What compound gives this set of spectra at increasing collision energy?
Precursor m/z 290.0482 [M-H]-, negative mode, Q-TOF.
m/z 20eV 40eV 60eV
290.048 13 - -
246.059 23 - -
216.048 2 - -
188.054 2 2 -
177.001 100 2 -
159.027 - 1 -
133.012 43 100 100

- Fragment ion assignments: 246.059 C13H12NO2S-; 133.012 C8H5S-
- Empirical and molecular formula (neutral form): C14H13NO4S
- Elucidated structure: C(=O)(c1csc2ccccc12)N1CCOCC1C(=O)O
